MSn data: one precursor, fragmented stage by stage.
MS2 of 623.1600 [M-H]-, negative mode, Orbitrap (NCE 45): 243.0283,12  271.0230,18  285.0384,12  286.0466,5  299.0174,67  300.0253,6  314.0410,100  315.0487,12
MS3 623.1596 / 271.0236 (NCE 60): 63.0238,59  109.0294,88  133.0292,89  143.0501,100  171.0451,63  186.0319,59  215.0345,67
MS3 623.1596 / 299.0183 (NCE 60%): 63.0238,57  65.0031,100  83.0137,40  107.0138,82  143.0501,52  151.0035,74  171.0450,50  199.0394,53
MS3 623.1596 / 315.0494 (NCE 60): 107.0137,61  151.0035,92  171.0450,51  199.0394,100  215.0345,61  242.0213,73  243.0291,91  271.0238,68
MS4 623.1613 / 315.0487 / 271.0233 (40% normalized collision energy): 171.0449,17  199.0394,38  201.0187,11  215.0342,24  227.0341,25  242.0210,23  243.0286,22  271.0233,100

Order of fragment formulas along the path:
C28H31O16-, minus C14H24O10 gives C14H7O6-
C28H31O16-, minus C13H24O9 gives C15H7O7-
C28H31O16-, minus C12H20O9 gives C16H11O7-, minus C2H4O gives C14H7O6-
{"formula": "C28H32O16", "np_class": "Shikimates and Phenylpropanoids; Flavonoids; Flavonols", "smiles": "COc1cc(-c2oc3cc(O)cc(O)c3c(=O)c2OC2OC(CO)C(O)C(O)C2OC2OC(C)C(O)C(O)C2O)ccc1O", "name": "Isorhamnetin 3-neohesperidoside"}
